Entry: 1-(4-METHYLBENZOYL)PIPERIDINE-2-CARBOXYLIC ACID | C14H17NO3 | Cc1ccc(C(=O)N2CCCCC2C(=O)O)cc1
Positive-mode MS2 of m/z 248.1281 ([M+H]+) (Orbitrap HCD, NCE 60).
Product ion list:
m/z;intensité;attribution
65.0383;8;C5H5+
84.0804;6;C5H10N+
91.0539;100;C7H7+
109.0645;43;
119.0489;93;C8H7O+
